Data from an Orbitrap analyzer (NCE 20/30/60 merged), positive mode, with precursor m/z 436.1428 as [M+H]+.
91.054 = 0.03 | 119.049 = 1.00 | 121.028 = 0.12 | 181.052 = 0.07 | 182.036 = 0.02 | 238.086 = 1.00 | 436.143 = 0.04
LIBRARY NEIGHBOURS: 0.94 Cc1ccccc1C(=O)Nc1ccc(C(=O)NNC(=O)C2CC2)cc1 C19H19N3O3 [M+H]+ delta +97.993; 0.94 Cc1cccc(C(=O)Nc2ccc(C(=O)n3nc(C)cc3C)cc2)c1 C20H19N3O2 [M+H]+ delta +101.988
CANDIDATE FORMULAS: C17H27ClF4NO3P (+0.5 ppm), C24H22ClN3O3 (+1.3 ppm), C15H27F2NO9S (-4.4 ppm), C11H27Cl2N9O3S (+4.7 ppm); 103 CHNOPSFCl formulas within 5 ppm
FORMULA: C24H22ClN3O3
FRAGMENTS: 238.086 C15H12NO2+, 181.052 C9H10ClN2+, 119.049 C8H7O+
SMILES: Cc1ccc(C(=O)Nc2ccc(C(=O)NCCNC(=O)c3ccccc3Cl)cc2)cc1
